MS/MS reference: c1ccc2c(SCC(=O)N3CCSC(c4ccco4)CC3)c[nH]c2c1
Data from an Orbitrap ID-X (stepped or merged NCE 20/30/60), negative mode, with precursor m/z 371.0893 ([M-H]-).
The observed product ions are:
mz_values = np.array([147.0135, 160.0213, 188.0160, 371.0868])
intensity_values = np.array([100, 9, 15, 13])
